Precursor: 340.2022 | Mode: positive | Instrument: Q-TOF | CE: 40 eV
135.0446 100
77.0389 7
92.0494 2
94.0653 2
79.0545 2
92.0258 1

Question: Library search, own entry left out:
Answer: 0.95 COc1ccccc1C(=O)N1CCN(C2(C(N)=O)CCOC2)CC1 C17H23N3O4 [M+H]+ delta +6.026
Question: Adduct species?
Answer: [M+H]+
Question: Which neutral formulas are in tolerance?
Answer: C20H25N3O2 (+0.7 ppm), C17H29ClF3N (+2.5 ppm), C12H30ClN7S (-6.7 ppm), C13H30N3O5P (+7.7 ppm); 29 CHNOPSFCl formulas within 10 ppm
Question: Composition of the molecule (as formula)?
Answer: C20H25N3O2
Question: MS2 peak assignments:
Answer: 135.0446 C8H7O2+, 77.0389 C6H5+
Question: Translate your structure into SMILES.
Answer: COc1ccccc1C(=O)N1CCC(CN(C)Cc2cccnc2)C1
